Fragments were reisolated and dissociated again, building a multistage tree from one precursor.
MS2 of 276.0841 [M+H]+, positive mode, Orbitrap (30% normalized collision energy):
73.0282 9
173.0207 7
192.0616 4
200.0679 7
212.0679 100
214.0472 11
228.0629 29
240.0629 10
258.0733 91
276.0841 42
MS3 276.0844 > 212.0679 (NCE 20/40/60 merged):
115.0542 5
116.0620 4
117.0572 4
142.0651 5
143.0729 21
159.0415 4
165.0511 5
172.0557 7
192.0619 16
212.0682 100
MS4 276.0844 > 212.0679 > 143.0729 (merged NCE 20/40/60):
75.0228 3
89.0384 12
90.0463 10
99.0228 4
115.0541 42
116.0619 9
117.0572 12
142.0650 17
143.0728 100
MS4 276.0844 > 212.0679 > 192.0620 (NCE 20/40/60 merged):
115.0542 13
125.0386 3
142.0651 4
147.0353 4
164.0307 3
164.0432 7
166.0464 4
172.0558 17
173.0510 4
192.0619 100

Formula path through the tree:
C12H13F3NO3+ -(CH4O3)-> C11H9F3N+ -(CF3)-> C10H9N+
C12H13F3NO3+ -(CH4O3)-> C11H9F3N+ -(FH)-> C11H8F2N+
Q: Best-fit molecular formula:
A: C12H12F3NO3
Q: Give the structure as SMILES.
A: O=C(O)c1cc(C(F)(F)F)ccc1N1CCOCC1
